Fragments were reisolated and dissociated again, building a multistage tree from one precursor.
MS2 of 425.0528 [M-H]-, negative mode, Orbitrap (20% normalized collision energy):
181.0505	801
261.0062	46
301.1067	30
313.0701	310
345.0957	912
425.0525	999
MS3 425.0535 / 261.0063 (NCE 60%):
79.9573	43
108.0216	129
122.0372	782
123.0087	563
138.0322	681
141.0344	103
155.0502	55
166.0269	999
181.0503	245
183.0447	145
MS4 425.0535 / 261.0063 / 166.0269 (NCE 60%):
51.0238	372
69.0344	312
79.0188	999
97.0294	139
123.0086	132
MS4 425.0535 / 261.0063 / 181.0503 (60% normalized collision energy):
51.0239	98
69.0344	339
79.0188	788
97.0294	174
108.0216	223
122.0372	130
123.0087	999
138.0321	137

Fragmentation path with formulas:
C18H17O10S-, minus C9H8O3 gives C9H9O7S-, minus O3S gives C9H9O4-
formula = C18H18O10S
class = Benzophenones
smiles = c1c(C)cc(OC)c(C(=O)c2c(OC)cc(OS(=O)(=O)O)cc2C(=O)OC)c1O
